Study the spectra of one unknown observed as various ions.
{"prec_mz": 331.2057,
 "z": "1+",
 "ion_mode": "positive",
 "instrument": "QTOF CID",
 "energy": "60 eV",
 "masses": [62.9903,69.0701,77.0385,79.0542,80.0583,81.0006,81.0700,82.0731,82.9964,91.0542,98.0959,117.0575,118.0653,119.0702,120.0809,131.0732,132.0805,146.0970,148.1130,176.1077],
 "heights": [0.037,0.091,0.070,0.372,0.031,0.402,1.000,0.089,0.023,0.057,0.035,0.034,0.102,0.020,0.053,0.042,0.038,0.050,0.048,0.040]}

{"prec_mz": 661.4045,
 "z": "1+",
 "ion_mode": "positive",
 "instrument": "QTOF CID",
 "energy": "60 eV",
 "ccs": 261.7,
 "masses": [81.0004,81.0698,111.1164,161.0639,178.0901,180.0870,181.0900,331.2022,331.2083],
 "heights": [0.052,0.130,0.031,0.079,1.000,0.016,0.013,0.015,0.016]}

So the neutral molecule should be 330.1984 from 331.2057 as [M+H]+; 330.1986 from 661.4045 as [2M+H]+.
- Formula: C16H30N2O3S
- Interpreted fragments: from the [M+H]+ precursor, 118.0653 C8H8N+, 81.0700 C6H9+, 81.0006 CH5O2S+, 79.0542 C6H7+, 69.0701 C5H9+
- Give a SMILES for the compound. CCC1CCCCC1NC(=O)NC1CCC(S(C)(=O)=O)CC1
